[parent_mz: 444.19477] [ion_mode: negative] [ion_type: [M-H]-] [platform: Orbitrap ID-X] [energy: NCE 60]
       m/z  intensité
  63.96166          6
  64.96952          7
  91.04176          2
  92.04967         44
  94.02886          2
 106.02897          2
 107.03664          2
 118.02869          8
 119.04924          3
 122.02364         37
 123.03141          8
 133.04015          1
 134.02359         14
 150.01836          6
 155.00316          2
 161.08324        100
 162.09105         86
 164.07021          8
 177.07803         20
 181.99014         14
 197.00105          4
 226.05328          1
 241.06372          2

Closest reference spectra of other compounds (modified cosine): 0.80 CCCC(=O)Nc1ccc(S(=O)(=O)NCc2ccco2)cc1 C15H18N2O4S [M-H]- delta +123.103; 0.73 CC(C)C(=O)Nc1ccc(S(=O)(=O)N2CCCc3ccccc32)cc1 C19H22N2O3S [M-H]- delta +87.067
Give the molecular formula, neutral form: C23H31N3O4S
Assign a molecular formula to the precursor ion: C23H30N3O4S-
Predicted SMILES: C1C(c2ccccc2)OCCN1CCCNS(=O)(=O)c1ccc(NC(=O)C(C)C)cc1
